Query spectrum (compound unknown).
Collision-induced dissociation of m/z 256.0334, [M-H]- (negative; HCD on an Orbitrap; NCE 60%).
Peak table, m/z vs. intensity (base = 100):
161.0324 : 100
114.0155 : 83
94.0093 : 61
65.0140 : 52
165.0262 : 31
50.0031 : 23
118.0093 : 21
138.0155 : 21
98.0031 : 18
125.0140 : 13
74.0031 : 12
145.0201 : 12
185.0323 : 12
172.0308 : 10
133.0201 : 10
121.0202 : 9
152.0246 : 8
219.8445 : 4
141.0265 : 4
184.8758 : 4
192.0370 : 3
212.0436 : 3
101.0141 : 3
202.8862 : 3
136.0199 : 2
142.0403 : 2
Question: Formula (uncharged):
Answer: C10H6F3N3O2
Question: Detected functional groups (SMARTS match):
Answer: carboxylic acid; pyridine; pyrazole; trifluoromethyl
Question: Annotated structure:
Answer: O=C(O)c1ccn(-c2ccc(C(F)(F)F)cn2)n1
